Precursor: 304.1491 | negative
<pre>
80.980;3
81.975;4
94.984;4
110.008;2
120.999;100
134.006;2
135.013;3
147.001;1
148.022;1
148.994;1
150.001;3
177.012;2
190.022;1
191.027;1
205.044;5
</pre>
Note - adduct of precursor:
[M-H]-
Anyone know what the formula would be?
C16H23N3OS
Identify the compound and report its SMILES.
CCN(CCCN1CCCC1)C(=O)c1cc2[nH]ccc2s1
Instrument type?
Bruker timsTOF Pro 2
Which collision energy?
60 eV
Collision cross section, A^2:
176.6
